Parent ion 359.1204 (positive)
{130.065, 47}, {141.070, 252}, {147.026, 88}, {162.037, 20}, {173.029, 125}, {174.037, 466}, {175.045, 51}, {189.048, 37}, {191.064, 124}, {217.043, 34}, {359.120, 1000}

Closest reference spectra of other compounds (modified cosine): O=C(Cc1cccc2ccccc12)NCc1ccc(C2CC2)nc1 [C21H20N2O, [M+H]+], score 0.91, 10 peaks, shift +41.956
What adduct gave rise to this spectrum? [M+H]+
Neutral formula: C22H18N2OS
Structure, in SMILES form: c1(CNC(=O)Cc2cccc3ccccc23)cncc(-c2ccsc2)c1
Instrument: Orbitrap ID-X
Which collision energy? NCE 15/20/45/60 merged
